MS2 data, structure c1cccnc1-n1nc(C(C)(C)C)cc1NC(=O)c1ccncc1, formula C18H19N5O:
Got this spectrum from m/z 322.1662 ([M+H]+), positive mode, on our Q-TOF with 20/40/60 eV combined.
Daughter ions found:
(78.0351,7) (80.0506,7) (106.0298,5) (144.0573,4) (187.0627,11) (228.1147,5) (243.1252,32) (304.1563,2) (322.1673,100)
CCS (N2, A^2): 190.7
